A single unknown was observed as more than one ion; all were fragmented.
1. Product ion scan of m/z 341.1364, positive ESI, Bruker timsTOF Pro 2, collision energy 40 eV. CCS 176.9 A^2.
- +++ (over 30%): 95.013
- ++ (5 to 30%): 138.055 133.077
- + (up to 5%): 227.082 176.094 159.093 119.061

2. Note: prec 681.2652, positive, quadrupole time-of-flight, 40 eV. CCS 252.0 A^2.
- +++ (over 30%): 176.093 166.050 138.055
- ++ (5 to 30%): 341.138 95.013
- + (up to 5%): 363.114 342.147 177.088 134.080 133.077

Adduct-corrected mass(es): 340.1291 from 341.1364 as [M+H]+; 340.1290 from 681.2652 as [2M+H]+.
Question: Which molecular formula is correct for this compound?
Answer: C16H16N6O3
Question: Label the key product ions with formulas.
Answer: from the [2M+H]+ precursor, 176.093 C8H10N5+; 166.050 C8H8NO3+; 138.055 C7H8NO2+; 95.013 C5H3O2+
Question: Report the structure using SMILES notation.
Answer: c1ccc(-c2nnnn2C)cc1NC(=O)C(C)NC(=O)c1ccco1
